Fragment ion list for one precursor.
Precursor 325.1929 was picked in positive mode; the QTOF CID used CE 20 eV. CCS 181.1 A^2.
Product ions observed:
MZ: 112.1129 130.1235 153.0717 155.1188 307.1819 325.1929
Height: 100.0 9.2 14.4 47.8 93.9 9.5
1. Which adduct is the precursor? [M+H]+
2. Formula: C17H25FN2O3
3. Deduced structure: COc1cc(C(C)NC(=O)N2CCCC2C(C)(C)O)ccc1F
